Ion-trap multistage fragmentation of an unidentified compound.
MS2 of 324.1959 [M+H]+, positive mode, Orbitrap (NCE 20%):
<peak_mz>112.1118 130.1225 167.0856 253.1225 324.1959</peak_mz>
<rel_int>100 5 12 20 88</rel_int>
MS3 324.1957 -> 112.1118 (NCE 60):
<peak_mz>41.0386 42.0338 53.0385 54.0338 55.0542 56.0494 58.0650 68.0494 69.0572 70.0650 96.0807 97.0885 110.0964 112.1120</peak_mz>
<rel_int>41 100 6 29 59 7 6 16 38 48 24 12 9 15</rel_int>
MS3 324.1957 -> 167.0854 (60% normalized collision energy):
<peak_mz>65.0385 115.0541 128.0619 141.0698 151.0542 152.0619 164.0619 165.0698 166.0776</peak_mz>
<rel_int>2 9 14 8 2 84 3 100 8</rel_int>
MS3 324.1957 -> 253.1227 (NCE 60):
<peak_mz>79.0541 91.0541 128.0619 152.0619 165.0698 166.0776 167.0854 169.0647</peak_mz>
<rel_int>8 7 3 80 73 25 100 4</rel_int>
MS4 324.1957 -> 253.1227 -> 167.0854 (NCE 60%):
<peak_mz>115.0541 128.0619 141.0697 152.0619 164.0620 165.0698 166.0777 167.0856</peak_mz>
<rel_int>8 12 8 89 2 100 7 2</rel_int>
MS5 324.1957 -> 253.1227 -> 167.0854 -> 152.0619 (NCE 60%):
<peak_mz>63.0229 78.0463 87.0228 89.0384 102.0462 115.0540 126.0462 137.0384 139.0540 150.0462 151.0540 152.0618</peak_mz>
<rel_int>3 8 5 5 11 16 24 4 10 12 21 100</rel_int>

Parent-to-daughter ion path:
C21H26NO2+ -(C14H12O2)-> C7H14N+
C21H26NO2+ -(C8H15NO2)-> C13H11+
C21H26NO2+ -(C4H9N)-> C17H17O2+ -(C4H6O2)-> C13H11+ -(CH3)-> C12H8+
Question: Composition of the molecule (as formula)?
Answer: C21H25NO2
Question: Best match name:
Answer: 1-pyrrolidin-1-ylpropan-2-yl 2,2-diphenylacetate
Question: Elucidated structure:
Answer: CC(CN1CCCC1)OC(=O)C(c1ccccc1)c1ccccc1
